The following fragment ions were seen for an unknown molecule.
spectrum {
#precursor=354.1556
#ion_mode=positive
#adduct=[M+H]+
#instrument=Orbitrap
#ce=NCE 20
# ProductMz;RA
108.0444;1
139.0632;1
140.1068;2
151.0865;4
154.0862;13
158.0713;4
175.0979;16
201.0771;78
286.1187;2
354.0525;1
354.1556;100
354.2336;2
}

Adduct [M+H]+ -> M = 354.1556 - 1.0073 = 353.1483 Da
The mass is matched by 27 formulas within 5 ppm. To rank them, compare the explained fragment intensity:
C13H20ClN9O +1.1 ppm, 100%
C18H19N5O3 -1.3 ppm, 100%
C12H20N9O2P +1.6 ppm, 100%
Equal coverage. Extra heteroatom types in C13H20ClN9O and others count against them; C18H19N5O3 stands (-1.3 ppm, RDBE 12).
Consistent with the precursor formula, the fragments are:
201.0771 C10H9N4O+, loss of C8H11NO2
175.0979 C9H11N4+, loss of C9H9NO3
158.0713 C9H8N3+, loss of C9H12N2O3
154.0862 C8H12NO2+, loss of C10H8N4O
151.0865 C8H11N2O+, loss of C10H9N3O2
Each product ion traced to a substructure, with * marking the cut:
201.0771 *C(=O)NCc1cccnc1-n1ccnc1
175.0979 *NCc1cccnc1-n1ccnc1
158.0713 *Cc1cccnc1-n1ccnc1
154.0862 *Nc1cc(OC)ccc1OC
ID: COc1ccc(OC)c(NC(=O)NCc2cccnc2-n2ccnc2)c1  FORMULA: C18H19N5O3
